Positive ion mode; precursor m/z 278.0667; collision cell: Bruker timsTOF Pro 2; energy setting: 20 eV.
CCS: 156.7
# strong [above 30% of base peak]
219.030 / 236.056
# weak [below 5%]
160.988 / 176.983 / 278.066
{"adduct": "[M+H]+", "neutral_mass": "277.0584", "precursor_ion": "C11H14F2NO3S+", "neutral_losses": "C2H2O (ketene) to 236.056", "formula": "C11H13F2NO3S", "groups": "amide, sulfone, benzene ring, aryl fluoride", "smiles": "CC(=O)NCCCS(=O)(=O)c1ccc(F)c(F)c1"}
